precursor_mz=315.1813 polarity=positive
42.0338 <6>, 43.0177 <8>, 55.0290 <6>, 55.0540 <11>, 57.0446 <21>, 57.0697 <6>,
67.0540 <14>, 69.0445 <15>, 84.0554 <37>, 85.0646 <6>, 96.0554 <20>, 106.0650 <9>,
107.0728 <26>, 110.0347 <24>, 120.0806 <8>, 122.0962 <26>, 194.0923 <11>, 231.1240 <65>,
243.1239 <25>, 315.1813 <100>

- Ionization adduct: [M+H]+
- Exact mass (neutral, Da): 314.1743
- Formula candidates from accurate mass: C17H22N4O2 (-0.8 ppm), C8H24FN8O2P (-1.2 ppm), C14H23FN4O3 (-4.4 ppm); 16 CHNOPSFCl formulas within 5 ppm
- Formula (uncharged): C17H22N4O2
- What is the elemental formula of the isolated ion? C17H23N4O2+
- Top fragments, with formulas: 243.1239 C13H15N4O+; 231.1240 C12H15N4O+; 122.0962 C8H12N+; 110.0347 C4H4N3O+; 107.0728 C7H9N+; 96.0554 C4H6N3+; 84.0554 C3H6N3+; 69.0445 C3H5N2+
- Report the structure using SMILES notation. Cc1ccc(NC(=O)Nc2cnn(C3CCOCC3)c2)cc1C
- Which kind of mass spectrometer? Orbitrap ID-X, MSn scans merged into one pseudo-MS2
- CE: merged NCE 20/30/40/60
